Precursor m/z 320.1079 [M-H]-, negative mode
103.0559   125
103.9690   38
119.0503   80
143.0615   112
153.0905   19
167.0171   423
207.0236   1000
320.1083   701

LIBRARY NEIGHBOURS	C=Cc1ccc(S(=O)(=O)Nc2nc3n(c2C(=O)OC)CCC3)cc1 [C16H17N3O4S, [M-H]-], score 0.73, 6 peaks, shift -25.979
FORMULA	C15H19N3O3S
GROUPS	sulfonamide; benzene ring
SMILES	C=Cc1ccc(S(=O)(=O)Nc2nnc(CCC(C)C)o2)cc1
INSTRUMENT	Bruker timsTOF Pro 2
COLLISION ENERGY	stepped 20/40/60 eV
CCS	179.1
